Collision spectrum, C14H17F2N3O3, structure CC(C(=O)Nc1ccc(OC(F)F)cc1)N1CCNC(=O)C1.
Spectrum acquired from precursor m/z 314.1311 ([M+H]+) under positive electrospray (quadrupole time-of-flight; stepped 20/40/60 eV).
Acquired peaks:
strong (>30%): 99.092 [C5H11N2+] 127.087 [C6H11N2O+]
medium (5-30%): 70.065 [C4H8N+] 286.136 [C13H18F2N3O2+] 314.132 [C14H18F2N3O3+]
weak (<5%): 82.065 [C5H8N+] 84.068 [C4H8N2+]
